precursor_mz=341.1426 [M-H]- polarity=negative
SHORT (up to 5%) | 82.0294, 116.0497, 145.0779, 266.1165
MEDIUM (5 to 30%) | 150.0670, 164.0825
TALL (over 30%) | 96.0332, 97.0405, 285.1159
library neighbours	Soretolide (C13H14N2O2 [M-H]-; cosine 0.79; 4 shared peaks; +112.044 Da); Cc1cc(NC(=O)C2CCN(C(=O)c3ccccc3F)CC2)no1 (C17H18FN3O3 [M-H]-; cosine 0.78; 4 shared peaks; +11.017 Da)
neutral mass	342.1492
candidate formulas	C19H23N2O2P (+0.5 ppm), C18H19FN4O2 (+2.0 ppm), C16H24FN2O3P (-2.9 ppm); 57 CHNOPSFCl formulas within 10 ppm
formula	C18H19FN4O2
precursor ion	C18H18FN4O2-
fragments	285.1159 C15H14FN4O-, 97.0405 C4H5N2O-, 96.0332 C4H4N2O-
smiles	C(c1ccc(C#N)cc1F)N1CCC(C(=O)Nc2cc(C)on2)CC1
instrument	Bruker timsTOF Pro 2
collision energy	40 eV
ccs	191.0
